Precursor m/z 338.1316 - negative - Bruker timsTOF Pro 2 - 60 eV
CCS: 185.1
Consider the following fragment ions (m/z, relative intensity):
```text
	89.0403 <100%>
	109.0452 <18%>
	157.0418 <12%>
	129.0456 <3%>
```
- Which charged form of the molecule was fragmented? [M-H]-
- What's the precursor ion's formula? C19H17FN3O2-
- Write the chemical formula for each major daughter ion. 109.0452 C7H6F-
- What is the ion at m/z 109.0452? C7H6F-
- Formula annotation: C19H18FN3O2
- IHD? 12
- Functional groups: amide; benzene ring; indole; aryl fluoride
- Which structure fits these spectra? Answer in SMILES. N(C)C(=O)Cn1ccc2ccc(NC(=O)c3cc(C)ccc3F)cc21
- Compound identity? 2-fluoro-5-methyl-N-{1-[(methylcarbamoyl)methyl]-1H-indol-6-yl}benzamide
